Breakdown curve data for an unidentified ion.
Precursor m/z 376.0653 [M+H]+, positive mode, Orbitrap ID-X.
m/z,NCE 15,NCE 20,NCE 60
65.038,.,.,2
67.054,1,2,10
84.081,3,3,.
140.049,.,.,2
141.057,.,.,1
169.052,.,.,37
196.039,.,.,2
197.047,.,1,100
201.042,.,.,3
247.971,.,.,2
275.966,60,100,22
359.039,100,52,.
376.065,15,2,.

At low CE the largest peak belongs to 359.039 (C17H16BrN2O2+); by high CE, 197.047 (C12H7NO2+) is largest.
- Dominant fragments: 359.039 C17H16BrN2O2+; 275.966 C12H7BrNO2+; 197.047 C12H7NO2+; 169.052 C11H7NO+
- What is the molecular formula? C17H18BrN3O2
- Which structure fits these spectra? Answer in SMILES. C1CC1C(N)CNC(=O)c1cccnc1Oc1ccc(Br)cc1
